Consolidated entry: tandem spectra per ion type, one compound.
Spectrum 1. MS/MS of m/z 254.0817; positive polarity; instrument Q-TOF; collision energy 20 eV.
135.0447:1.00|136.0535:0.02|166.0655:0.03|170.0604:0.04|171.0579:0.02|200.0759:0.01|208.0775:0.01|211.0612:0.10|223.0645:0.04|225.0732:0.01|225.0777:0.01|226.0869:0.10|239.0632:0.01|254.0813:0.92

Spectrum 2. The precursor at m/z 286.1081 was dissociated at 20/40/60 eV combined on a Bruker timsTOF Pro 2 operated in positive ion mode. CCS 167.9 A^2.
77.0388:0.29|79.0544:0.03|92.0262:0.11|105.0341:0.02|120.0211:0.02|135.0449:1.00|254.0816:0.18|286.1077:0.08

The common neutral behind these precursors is 285.1006 from 254.0817 as [M+H-CH3OH]+; 285.1008 from 286.1081 as [M+H]+.
formula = C16H15NO4
fragments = from the [M+H-CH3OH]+ precursor, 226.0869 C14H12NO2+, 223.0645 C14H9NO2+, 211.0612 C13H9NO2+, 135.0447 C8H7O2+
smiles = COC(=O)c1cccc(NC(=O)c2ccccc2OC)c1
